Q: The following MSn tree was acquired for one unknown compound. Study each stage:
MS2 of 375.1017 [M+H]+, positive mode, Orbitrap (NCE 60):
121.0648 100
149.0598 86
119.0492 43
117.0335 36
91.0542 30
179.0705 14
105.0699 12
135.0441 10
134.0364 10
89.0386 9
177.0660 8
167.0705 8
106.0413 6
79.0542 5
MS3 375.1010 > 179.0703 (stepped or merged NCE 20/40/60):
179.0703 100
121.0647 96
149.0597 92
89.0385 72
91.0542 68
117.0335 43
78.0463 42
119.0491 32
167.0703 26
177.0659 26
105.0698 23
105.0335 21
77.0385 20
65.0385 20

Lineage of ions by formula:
C18H19N2O5S+ -(C8H8N2O2S)-> C10H11O3+
Formula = C18H18N2O5S
Smiles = COC(=O)c1ccc(OC)c(CN2C=NS(=O)(=O)c3ccc(C)cc32)c1
